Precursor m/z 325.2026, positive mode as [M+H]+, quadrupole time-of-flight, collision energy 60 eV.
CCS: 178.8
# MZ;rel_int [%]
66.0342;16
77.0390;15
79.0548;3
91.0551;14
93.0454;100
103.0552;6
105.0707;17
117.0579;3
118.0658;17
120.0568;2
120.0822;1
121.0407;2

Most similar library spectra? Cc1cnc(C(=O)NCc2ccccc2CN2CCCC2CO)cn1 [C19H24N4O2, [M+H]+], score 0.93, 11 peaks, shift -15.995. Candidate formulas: C19H24N4O (+1.0 ppm), C14H24F4N4 (+5.0 ppm), C13H26F2N4O3 (-6.1 ppm), C16H34ClO2P (-9.8 ppm); 25 CHNOPSFCl formulas within 10 ppm. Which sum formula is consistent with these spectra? C19H24N4O. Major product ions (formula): 118.0658 C8H8N+, 105.0707 C8H9+, 93.0454 C5H5N2+. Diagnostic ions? 91.0551 = benzyl/tropylium, 77.0390 = phenyl. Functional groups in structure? amide, tertiary amine, benzene ring, piperidine. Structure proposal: Cc1cnc(C(=O)NCc2ccccc2CN2CCCCC2)cn1. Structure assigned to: 5-methyl-N-({2-[(piperidin-1-yl)methyl]phenyl}methyl)pyrazine-2-carboxamide.
